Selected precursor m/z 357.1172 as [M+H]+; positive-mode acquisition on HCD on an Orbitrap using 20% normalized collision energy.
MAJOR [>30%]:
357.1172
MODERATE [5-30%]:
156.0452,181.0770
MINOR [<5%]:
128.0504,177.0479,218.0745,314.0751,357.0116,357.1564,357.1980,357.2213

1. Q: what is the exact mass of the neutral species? 356.1107
2. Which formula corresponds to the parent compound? C18H17FN4OS
3. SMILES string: c1(C)cc(F)cnc1C(=O)N1CCN(c2nsc3ccccc23)CC1
